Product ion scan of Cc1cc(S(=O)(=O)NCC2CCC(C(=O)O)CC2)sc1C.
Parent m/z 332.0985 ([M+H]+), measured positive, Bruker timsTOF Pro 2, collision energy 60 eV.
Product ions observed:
s (> 30 %): 95.087; 99.027; 127.022. m (5–30 %): 65.039; 67.055; 77.039; 78.047; 93.071; 97.011; 111.026. w (≤ 5 %): 91.055; 112.113; 174.988.
Ion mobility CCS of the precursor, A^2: 181.0
